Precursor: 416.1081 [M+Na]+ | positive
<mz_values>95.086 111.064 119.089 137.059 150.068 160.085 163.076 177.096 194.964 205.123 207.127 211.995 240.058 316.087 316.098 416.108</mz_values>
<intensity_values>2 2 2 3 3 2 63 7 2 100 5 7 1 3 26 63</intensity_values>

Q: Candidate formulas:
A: C18H23N3O3S2 (+2.0 ppm), C16H28NO4PS2 (-2.2 ppm), C14H20F5NO6 (-5.6 ppm), C12H28ClN3O5S2 (+7.6 ppm), C14H27Cl2F2N3OS (-7.9 ppm); 141 CHNOPSFCl formulas within 10 ppm
Q: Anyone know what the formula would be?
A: C18H23N3O3S2
Q: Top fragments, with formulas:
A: 316.098 C15H19NNaO3S+; 205.123 C13H17O2+; 163.076 C10H11O2+
Q: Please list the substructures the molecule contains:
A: amide; thioether; benzene ring
Q: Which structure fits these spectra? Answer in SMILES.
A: Cc1nnc(SCC(=O)NC(c2ccc3c(c2)OCCCO3)C(C)C)s1
Q: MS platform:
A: Bruker timsTOF Pro 2
Q: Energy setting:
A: 40 eV
Q: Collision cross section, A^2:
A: 187.3
